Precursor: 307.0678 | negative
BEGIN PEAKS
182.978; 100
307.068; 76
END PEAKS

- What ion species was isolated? [M-H]-
- Possible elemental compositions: C15H17ClN2OS (+0.2 ppm), C7H12F4N4O5 (+2.3 ppm), C11H16O10 (+2.4 ppm), C18H10F2N2O (-3.4 ppm), C10H12ClF3N6 (-4.3 ppm); 31 CHNOPSFCl formulas within 5 ppm
- What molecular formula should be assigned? C15H17ClN2OS
- Give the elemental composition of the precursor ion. C15H16ClN2OS-
- Structure, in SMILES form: O=C(CCC1CCCC1)Nc1nc2ccc(Cl)cc2s1
- Which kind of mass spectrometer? Orbitrap ID-X
- Which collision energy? NCE 20/45/60 merged
